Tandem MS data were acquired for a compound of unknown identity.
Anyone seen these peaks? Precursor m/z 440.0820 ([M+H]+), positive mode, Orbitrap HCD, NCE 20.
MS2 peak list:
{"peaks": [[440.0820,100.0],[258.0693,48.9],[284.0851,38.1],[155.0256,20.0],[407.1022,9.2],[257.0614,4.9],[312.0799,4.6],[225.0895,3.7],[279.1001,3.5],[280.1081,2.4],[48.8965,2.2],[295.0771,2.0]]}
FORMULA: C22H18ClN3O3S
SMILES: CC(Oc1cccc(Cl)c1)C(=O)Nc1ccc2c(c1)Sc1ncccc1C(=O)N2C
